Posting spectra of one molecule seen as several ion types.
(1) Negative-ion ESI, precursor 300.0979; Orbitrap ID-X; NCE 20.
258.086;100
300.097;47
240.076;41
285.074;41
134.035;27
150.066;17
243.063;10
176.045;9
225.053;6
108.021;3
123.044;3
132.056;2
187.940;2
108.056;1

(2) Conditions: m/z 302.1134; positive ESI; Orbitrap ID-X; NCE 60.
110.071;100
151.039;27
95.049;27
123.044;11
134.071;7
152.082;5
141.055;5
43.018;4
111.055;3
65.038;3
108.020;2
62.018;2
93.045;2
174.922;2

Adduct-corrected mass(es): 301.1052 from 300.0979 as [M-H]-, 301.1061 from 302.1134 as [M+H]+.
formula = C15H15N3O4
fragments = from the [M+H]+ precursor, 151.039 C8H7O3+; 123.044 C7H7O2+; 111.055 C5H7N2O+; 95.049 C6H7O+; 43.018 C2H3O+
smiles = COc1ccc(Oc2ncccc2NC(C)=O)c(C(N)=O)c1
